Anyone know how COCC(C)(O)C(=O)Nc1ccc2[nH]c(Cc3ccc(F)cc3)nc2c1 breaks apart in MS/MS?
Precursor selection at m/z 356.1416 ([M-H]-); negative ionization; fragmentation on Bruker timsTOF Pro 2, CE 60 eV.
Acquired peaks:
# dominant [> 30 %]
240.0947,239.0892
# intermediate [5–30 %]
249.0742,140.0268,250.0786,225.0833,224.0716,225.0786
